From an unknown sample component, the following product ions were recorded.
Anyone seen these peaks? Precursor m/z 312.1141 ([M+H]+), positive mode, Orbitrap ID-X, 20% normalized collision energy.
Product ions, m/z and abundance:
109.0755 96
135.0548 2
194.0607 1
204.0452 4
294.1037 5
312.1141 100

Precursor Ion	C17H15FN3O2+
Formula	C17H14FN3O2
Rdbe	12
Groups	amide, benzene ring, pyridine, aryl fluoride
Smiles	Cc1cccnc1NC(=O)Cc1cc(-c2ccccc2F)on1
